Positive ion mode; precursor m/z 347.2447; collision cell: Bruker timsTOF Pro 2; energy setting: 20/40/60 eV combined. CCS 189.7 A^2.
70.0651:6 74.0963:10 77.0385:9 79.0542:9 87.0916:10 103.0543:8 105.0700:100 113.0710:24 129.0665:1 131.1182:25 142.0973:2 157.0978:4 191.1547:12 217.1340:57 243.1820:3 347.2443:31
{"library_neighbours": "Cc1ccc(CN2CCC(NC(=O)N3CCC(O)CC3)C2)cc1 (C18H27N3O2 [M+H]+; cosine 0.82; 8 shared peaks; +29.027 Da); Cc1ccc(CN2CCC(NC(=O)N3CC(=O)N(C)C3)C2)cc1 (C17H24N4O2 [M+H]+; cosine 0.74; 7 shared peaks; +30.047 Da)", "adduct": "[M+H]+", "formula": "C19H30N4O2", "fragments": "217.1340 C13H17N2O+; 131.1182 C6H15N2O+; 105.0700 C8H9+", "diagnostic_ions": "77.0385 = phenyl, 70.0651 = pyrrolinium (proline/pyrrolidine immonium)", "groups": "amide; tertiary amine; urea; benzene ring; pyrrolidine", "smiles": "CCN(CC)C(=O)CNC(=O)NC1CCN(C(C)c2ccccc2)C1", "name": "N,N-diethyl-2-({[1-(1-phenylethyl)pyrrolidin-3-yl]carbamoyl}amino)acetamide"}
